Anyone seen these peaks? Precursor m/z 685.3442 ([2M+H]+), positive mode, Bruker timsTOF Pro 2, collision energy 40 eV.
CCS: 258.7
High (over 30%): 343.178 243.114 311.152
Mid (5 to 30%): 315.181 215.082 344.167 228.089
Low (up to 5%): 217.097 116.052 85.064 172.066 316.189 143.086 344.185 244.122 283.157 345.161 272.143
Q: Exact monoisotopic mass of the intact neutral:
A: 342.1692
Q: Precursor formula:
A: C36H45N8O6+
Q: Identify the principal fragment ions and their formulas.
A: 343.178 C18H23N4O3+, 315.181 C17H23N4O2+, 311.152 C17H19N4O2+, 243.114 C14H15N2O2+, 217.097 C12H13N2O2+, 215.082 C12H11N2O2+, 85.064 C5H9O+
Q: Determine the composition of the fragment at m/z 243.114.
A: C14H15N2O2+
Q: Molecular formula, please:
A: C18H22N4O3
Q: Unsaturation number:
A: 10
Q: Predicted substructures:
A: lactam; methoxy; tertiary amine; benzene ring; piperazine
Q: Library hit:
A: 4-({4-[3-(1-methoxycyclobutyl)-1,2,4-oxadiazol-5-yl]phenyl}methyl)piperazin-2-one
Q: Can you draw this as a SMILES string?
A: COC1(c2noc(-c3ccc(CN4CCNC(=O)C4)cc3)n2)CCC1
